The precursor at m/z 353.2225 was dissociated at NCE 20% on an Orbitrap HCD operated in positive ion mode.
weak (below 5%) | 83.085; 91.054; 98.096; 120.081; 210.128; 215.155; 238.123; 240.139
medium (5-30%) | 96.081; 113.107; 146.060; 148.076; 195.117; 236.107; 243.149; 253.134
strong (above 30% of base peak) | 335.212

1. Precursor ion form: [M+H]+
2. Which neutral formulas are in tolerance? C22H28N2O2 (+0.4 ppm), C16H34Cl2N4 (-2.4 ppm), C12H29FN8OS (-4.8 ppm); 16 CHNOPSFCl formulas within 5 ppm
3. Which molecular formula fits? C22H28N2O2
4. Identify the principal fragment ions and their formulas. 335.212 C22H27N2O+, 113.107 C6H13N2+, 96.081 C6H10N+
5. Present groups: amide; alcohol; benzene ring
6. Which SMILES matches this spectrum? Cc1ccc(C(O)(C(=O)NNC2CCCCC2)c2ccc(C)cc2)cc1
7. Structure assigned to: N'-cyclohexyl-2-hydroxy-2,2-bis(4-methylphenyl)acetohydrazide
